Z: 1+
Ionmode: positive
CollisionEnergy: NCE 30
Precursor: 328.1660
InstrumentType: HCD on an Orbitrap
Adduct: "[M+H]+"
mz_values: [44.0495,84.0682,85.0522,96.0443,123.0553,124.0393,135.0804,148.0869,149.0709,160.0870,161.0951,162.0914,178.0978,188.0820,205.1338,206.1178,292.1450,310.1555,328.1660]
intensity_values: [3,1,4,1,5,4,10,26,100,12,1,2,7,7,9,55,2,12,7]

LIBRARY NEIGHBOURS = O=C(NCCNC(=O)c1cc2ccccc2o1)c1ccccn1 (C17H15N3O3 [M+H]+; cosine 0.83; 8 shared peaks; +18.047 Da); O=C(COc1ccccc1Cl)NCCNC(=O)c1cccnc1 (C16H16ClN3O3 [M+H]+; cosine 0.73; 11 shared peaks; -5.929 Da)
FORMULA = C18H21N3O3
FRAGMENTS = 310.1555 C18H20N3O2+; 206.1178 C12H16NO2+; 160.0870 C9H10N3+; 149.0709 C8H9N2O+; 148.0869 C8H10N3+
SMILES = Cc1ccc(OCC(=O)NCCNC(=O)c2ccccn2)cc1C
